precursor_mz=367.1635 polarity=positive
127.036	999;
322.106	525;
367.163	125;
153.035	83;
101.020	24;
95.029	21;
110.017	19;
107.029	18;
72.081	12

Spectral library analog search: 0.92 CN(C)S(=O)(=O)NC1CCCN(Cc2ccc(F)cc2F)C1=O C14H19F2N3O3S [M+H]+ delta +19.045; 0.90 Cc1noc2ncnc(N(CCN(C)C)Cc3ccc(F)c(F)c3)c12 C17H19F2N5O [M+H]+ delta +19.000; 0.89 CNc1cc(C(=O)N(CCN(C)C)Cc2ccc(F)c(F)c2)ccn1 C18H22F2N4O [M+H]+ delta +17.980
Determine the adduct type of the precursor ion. [M+H]+
neutral_monoisotopic_mass: 366.1555
Candidate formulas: C19H21F3N2O2 (+1.9 ppm), C18H32Cl2OS (+3.1 ppm), C18H27N2O2PS (+8.6 ppm); 85 CHNOPSFCl formulas within 10 ppm
Which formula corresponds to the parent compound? C19H21F3N2O2
Determine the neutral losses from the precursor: C2H7N (dimethylamine or ethylamine) to 322.106
Chemical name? N-[(2,4-difluorophenyl)methyl]-N-[2-(dimethylamino)ethyl]-5-fluoro-2-methoxybenzamide
Report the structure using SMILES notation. COc1ccc(F)cc1C(=O)N(CCN(C)C)Cc1ccc(F)cc1F
MS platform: Bruker timsTOF Pro 2
Collision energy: stepped 20/40/60 eV
CCS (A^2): 181.0
